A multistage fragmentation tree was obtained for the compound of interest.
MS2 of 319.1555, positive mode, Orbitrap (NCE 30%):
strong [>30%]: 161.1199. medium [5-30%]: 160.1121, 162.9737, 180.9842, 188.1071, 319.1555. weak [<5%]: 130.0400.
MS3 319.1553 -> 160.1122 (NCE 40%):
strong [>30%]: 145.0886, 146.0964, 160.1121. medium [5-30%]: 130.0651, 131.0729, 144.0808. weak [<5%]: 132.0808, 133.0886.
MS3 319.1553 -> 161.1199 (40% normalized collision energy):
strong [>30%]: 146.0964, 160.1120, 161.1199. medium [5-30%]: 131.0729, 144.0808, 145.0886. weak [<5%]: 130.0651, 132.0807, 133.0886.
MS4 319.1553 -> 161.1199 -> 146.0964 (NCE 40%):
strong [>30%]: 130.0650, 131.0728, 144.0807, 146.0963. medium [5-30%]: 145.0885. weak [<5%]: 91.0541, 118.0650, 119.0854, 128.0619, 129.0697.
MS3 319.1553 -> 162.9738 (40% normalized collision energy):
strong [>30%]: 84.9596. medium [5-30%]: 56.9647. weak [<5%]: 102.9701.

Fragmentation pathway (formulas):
C19H19N4O+ -(C8H5N3O)-> C11H14N+
C19H19N4O+ -(C8H4N3O)-> C11H15N+ -(CH3)-> C10H12N+
Adduct	[M+H]+
Formula	C19H18N4O
Smiles	Cc1cc(C)c2c(c1)CCCN2C(=O)c1nnc2ccccc2n1
